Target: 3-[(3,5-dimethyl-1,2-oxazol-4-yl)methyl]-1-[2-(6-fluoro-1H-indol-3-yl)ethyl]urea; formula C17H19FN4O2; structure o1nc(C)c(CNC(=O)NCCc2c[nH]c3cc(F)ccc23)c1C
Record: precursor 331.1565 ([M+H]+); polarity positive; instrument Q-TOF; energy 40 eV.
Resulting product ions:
68.049 5; 98.060 24; 110.060 7; 115.055 3; 135.060 5; 142.065 3; 150.072 7; 153.067 4; 161.064 3; 162.072 100; 205.079 2.
